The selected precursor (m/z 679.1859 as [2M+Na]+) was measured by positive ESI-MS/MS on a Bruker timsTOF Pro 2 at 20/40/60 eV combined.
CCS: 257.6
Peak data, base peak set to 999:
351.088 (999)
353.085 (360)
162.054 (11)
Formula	C18H17ClN2O2
Smiles	CC1Cc2cc(Cl)ccc2N1C(=O)c1cccn(C2CC2)c1=O
